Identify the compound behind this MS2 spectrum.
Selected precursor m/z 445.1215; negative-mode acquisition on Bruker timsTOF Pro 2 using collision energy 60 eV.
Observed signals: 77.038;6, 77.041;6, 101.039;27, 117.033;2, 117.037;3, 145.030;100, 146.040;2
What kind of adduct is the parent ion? [M+HCOO]-. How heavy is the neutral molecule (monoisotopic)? 400.1235. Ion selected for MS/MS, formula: C22H19F2N2O6-. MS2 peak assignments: 145.030 C9H5O2-; 101.039 C8H5-; 77.038 C6H5-. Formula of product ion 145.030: C9H5O2-. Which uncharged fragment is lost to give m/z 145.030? C13H14F2N2O4. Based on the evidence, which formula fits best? C21H18F2N2O4. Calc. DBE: 13. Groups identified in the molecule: amide; aniline nitrogen; benzene ring; pyrrolidine. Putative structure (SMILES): O=c1cc(C(=O)NC2CCN(c3ccccc3OC(F)F)C2)oc2ccccc12.
